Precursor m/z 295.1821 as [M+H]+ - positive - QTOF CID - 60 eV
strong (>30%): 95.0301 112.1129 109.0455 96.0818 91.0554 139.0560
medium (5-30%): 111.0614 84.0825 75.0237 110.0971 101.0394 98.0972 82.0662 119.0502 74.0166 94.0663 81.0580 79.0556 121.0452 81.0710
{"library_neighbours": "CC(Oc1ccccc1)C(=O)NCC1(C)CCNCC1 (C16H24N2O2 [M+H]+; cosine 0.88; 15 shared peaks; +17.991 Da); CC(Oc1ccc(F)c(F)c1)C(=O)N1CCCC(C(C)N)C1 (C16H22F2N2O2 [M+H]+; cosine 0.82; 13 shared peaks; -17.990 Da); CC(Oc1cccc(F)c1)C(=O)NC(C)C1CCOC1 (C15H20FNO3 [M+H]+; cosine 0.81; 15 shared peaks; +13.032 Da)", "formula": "C16H23FN2O2", "smiles": "CC(Oc1cccc(F)c1)C(=O)NCC1(C)CCNCC1", "name": "2-(3-fluorophenoxy)-N-[(4-methylpiperidin-4-yl)methyl]propanamide"}
